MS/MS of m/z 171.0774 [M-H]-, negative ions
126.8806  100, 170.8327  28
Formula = C7H12N2O3
Instrument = Orbitrap ID-X
Collision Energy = merged NCE 20/30/60
